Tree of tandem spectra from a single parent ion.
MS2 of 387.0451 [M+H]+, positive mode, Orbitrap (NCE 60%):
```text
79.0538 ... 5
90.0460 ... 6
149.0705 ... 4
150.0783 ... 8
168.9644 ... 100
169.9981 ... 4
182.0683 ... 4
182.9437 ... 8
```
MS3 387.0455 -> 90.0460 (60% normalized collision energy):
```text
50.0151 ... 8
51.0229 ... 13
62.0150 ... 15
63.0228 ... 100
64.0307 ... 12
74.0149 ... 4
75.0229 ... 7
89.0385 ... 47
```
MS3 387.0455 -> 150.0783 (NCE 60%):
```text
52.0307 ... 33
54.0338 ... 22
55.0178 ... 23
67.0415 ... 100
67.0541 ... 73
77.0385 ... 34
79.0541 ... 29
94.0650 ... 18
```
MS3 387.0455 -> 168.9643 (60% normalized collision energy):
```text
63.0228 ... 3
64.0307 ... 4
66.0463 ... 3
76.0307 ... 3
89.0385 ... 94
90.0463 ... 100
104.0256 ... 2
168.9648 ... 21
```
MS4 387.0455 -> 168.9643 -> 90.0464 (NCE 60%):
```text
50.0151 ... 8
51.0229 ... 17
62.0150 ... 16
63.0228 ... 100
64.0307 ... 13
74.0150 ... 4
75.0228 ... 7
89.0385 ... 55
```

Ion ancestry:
C17H16BrN4O2+ -(C10H10BrN4O2)-> C7H6+
C17H16BrN4O2+ -(C10H10N4O2)-> C7H6Br+ -(Br)-> C7H6+
Neutral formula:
C17H15BrN4O2
In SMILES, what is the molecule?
O=C(Cn1c2c(c(=O)n3ncnc13)CCCC2)c1ccc(Br)cc1
